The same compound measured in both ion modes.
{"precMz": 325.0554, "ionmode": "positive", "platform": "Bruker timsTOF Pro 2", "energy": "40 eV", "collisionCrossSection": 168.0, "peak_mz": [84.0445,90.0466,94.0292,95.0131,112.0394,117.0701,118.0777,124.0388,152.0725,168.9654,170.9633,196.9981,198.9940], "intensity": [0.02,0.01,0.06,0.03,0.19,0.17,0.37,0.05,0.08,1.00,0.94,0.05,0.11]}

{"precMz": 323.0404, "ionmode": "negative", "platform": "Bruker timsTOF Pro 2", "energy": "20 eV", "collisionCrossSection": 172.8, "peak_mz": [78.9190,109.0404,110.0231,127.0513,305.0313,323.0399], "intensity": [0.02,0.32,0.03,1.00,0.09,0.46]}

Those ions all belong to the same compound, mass 324.0481 from 325.0554 as [M+H]+; 324.0477 from 323.0404 as [M-H]-.
Question: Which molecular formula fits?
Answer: C14H17BrN2O2
Question: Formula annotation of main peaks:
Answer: from the [M+H]+ precursor, 168.9654 C7H6Br+, 152.0725 C8H10NO2+, 118.0777 C9H10+, 117.0701 C9H9+, 112.0394 C5H6NO2+
Question: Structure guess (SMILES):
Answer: CC(CNC(=O)C1CC1C(N)=O)c1ccc(Br)cc1
